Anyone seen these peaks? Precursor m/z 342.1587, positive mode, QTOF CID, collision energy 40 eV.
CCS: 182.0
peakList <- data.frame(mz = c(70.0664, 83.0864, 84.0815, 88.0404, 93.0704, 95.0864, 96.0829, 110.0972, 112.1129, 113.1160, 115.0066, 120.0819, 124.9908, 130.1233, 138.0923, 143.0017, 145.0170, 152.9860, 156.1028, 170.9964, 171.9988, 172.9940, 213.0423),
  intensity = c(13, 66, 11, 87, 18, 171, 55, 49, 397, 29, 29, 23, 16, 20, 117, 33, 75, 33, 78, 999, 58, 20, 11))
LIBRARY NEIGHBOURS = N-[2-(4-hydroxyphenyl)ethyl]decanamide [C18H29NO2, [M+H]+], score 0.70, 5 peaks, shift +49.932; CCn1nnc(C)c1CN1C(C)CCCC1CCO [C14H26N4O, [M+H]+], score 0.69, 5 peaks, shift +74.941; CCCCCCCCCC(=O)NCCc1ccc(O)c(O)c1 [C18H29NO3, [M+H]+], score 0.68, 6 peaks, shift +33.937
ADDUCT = [M+H]+
FORMULA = C16H24ClN3O3
FRAGMENTS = 170.9964 C6H4ClN2O2+, 112.1129 C7H14N+, 95.0864 C7H11+
GROUPS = alcohol; urea; pyridine; aryl chloride
SMILES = CC(C)Oc1ncc(Cl)cc1NC(=O)N1CCCC(C)(O)CC1
